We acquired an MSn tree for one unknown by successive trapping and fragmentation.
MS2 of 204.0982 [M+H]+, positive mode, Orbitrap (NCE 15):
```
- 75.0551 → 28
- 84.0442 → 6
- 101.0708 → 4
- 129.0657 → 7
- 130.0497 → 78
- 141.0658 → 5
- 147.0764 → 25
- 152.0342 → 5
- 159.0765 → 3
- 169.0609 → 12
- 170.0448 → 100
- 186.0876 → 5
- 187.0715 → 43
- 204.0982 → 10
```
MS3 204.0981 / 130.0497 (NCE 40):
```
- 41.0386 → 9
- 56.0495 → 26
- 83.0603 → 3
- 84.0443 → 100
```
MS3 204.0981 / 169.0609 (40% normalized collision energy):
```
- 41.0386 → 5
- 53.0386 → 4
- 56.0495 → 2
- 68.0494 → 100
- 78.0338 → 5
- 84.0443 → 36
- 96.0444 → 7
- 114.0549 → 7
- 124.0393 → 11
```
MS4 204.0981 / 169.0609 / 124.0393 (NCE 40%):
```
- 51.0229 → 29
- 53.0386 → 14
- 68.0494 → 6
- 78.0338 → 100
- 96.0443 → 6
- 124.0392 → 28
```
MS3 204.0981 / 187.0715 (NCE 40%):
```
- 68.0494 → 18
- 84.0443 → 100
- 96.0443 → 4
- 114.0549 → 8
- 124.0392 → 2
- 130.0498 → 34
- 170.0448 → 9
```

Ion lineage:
C7H14N3O4+, minus C2H6N2O gives C5H8NO3+
C7H14N3O4+, minus H5NO gives C7H9N2O3+, minus CH3NO gives C6H6NO2+
C7H14N3O4+, minus H3N gives C7H11N2O4+
Q: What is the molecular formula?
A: C7H13N3O4
Q: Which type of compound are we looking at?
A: Organic acids and derivatives > Carboxylic acids and derivatives > Amino acids, peptides, and analogues
Q: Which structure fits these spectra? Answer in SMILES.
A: NCC(=O)NC(CCC(N)=O)C(=O)O
Q: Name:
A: Glycyl-l-glutamine
